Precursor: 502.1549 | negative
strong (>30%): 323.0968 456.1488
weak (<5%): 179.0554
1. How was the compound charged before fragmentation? [M+HCOO]-
2. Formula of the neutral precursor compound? C20H27NO11
3. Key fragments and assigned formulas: 456.1488 C20H26NO11-, 323.0968 C12H19O10-, 179.0554 C6H11O6-
4. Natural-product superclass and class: Amino acids and Peptides > Amino acid glycosides
5. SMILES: N#CC(OC1OC(COC2OC(CO)C(O)C(O)C2O)C(O)C(O)C1O)c1ccccc1
6. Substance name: amygdalin
7. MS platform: Orbitrap ID-X
8. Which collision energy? NCE 15
